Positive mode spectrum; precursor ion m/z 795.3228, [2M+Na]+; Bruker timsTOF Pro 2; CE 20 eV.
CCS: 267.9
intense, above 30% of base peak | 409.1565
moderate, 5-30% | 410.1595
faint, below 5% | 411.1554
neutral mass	386.1664
formula	C21H26N2O3S
